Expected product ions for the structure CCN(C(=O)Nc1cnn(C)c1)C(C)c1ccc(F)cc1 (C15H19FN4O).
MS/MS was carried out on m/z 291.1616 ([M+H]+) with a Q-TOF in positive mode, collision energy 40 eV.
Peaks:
DOMINANT (> 30 %): 124.0512 [C5H6N3O+]
INTERMEDIATE (5–30 %): 81.0457, 103.0553, 123.0612 [C8H8F+]
MINOR (≤ 5 %): 82.0528 [C4H6N2+], 96.0564, 97.0406, 107.0248 [C5H3N2O+]
Collision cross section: 171.7
